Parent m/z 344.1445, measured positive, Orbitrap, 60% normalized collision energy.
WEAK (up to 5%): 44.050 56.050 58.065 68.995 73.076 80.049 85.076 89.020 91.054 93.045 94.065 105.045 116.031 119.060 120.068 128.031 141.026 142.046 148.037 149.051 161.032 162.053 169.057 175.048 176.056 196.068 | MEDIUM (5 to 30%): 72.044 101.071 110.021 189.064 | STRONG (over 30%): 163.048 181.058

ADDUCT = [M+H]+
FORMULA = C13H16F3N7O
GROUPS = lactam; tertiary amine; piperazine; pyrazole; trifluoromethyl
SMILES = Cn1nc(Cn2cc(CN3CCNC(=O)C3)nn2)cc1C(F)(F)F
